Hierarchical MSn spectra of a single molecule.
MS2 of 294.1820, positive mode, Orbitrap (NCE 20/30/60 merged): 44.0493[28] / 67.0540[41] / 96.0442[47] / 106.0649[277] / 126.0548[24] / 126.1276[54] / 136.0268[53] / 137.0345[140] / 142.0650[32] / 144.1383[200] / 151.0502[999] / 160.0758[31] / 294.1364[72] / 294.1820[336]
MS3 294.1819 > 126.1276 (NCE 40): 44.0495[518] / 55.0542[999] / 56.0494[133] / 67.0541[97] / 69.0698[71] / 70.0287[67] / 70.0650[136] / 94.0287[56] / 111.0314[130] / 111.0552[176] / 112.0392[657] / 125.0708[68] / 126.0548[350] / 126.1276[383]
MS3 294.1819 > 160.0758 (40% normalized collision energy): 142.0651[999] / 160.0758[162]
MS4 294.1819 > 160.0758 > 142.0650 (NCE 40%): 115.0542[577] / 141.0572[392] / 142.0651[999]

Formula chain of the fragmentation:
C15H24N3O3+ -(C7H8N2O3)-> C8H16N+
1. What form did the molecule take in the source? [M+H]+
2. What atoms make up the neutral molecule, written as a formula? C15H23N3O3
3. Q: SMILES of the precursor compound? COc1cc(NC(=O)N2CCC(O)CC(C)(C)C2)ccn1
